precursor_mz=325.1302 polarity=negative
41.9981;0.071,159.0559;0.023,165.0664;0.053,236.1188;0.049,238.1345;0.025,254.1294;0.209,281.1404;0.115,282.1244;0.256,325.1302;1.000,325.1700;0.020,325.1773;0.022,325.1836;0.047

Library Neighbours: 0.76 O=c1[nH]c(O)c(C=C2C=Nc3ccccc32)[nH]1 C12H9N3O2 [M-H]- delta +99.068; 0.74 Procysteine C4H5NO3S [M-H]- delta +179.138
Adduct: [M-H]-
Candidate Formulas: C17H18N4O3 (-1.3 ppm), C9H20ClFN8O2 (-2.2 ppm), C12H18F4N4O2 (+2.7 ppm), C10H15FN10O2 (+3.5 ppm), C11H24Cl2N6O (-4.3 ppm); 25 CHNOPSFCl formulas within 5 ppm
Formula: C17H18N4O3
Precursor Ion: C17H17N4O3-
Fragments: 282.1244 C16H16N3O2-, 281.1404 C16H17N4O-, 254.1294 C15H16N3O-, 165.0664 C8H9N2O2-, 41.9981 CNO-
Diagnostic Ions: 41.9981 = cyanate
Rdbe: 11
Smiles: O=C1NC(=O)C2(CCCCC2NC(=O)c2cc3ccccc3[nH]2)N1
Instrument: Orbitrap ID-X
Collision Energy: 20% (normalized)
